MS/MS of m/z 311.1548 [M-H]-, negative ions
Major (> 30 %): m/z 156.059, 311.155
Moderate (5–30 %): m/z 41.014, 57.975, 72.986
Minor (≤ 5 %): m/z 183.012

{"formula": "C14H24N4O2S", "rdbe": "5", "smiles": "CC1(C)CC(NC(=O)Nc2nnc(C(C)(C)C)s2)CCO1", "instrument": "Orbitrap ID-X", "collision_energy": "NCE 20/30/45/60 merged"}
